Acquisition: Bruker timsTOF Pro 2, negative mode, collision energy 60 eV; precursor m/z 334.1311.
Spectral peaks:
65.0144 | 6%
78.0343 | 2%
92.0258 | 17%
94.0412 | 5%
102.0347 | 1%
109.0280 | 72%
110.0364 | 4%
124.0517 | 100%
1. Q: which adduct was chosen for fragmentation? [M-H]-
2. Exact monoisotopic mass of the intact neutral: 335.1382
3. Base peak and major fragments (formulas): 124.0517 C5H6N3O-; 110.0364 C4H4N3O-; 94.0412 C4H4N3-; 92.0258 C4H2N3-; 65.0144 C3HN2-
4. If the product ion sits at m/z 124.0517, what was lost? C13H10N2O
5. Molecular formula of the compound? C18H17N5O2
6. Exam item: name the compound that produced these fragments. 3-(2-methoxypyrimidin-4-yl)-1-[phenyl(pyridin-4-yl)methyl]urea
7. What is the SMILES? COc1nccc(NC(=O)NC(c2ccccc2)c2ccncc2)n1
